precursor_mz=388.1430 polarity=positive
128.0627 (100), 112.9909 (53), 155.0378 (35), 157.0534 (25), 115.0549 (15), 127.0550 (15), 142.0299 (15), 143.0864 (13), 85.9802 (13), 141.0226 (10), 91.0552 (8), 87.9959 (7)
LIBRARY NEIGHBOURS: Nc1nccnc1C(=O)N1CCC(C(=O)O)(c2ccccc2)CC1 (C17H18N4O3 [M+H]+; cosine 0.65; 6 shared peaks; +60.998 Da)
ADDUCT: [M+H]+
CANDIDATE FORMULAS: C12H22N9O2PS (+0.6 ppm), C20H22ClN3O3 (+1.9 ppm), C10H20ClF6N7 (-4.0 ppm); 110 CHNOPSFCl formulas within 10 ppm
FORMULA: C20H22ClN3O3
RDBE: 11
NAME: 1-[5-chloro-2-(propan-2-yl)pyrimidine-4-carbonyl]-4-phenylpiperidine-4-carboxylic acid
SMILES: C1CC(C(=O)O)(c2ccccc2)CCN1C(=O)c1nc(C(C)C)ncc1Cl
INSTRUMENT: Bruker timsTOF Pro 2
COLLISION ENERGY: 60 eV
CCS: 186.1
